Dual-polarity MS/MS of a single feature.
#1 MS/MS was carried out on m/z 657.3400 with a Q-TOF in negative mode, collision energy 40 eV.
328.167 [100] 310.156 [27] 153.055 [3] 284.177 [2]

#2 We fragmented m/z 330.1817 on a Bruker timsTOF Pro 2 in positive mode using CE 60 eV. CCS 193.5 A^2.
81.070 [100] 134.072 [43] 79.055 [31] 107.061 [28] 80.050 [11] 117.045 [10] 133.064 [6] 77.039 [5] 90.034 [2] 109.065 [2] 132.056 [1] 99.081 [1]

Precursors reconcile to 329.1736 from 657.3400 as [2M-H]-, 329.1744 from 330.1817 as [M+H]+.
Question: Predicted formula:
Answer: C18H23N3O3
Question: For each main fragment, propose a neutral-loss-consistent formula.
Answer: from the [2M-H]- precursor, 328.167 C18H22N3O3-, 310.156 C18H20N3O2-
Question: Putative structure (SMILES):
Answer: CC(C)n1cc2cc(NC(=O)C3CCC(C(=O)O)CC3)ccc2n1
